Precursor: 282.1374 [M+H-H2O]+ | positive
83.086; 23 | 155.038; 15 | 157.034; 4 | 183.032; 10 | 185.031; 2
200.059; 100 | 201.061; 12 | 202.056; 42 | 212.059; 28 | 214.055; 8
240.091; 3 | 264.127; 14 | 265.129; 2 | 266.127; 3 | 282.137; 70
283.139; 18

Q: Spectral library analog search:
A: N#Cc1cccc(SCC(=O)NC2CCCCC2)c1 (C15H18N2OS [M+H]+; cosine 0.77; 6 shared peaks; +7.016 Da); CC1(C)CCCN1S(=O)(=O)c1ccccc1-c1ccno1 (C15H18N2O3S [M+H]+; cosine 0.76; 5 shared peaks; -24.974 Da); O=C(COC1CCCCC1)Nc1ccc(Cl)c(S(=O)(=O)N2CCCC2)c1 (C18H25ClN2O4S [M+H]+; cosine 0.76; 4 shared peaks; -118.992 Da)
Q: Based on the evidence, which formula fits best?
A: C14H22ClN3O2
Q: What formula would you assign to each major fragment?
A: 264.127 C14H19ClN3+, 212.059 C9H11ClN3O+, 200.059 C8H11ClN3O+, 155.038 C7H8ClN2+, 83.086 C6H11+
Q: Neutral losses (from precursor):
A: H2O (water) to 264.127
Q: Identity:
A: 5-chloro-N-(2-hydroxy-4-methylpentyl)-2-(propan-2-yl)pyrimidine-4-carboxamide
Q: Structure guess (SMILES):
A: CC(C)CC(O)CNC(=O)c1nc(C(C)C)ncc1Cl
Q: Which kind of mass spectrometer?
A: Bruker timsTOF Pro 2
Q: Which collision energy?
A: 20 eV
Q: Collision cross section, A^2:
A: 168.9
